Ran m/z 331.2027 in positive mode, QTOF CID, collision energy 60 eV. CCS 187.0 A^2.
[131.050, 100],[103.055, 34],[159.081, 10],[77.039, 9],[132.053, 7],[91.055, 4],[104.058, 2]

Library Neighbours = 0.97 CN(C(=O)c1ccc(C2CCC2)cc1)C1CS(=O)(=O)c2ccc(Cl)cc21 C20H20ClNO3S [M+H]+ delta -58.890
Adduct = [M+H]+
Neutral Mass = 330.1943
Formula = C19H26N2O3
Diagnostic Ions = 91.055 = benzyl/tropylium, 77.039 = phenyl
Smiles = C1CC(C(CC(N)=O)NC(=O)c2ccc(C3CCC3)cc2)CCO1
Name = 3-[(4-cyclobutylphenyl)formamido]-3-(oxan-4-yl)propanamide
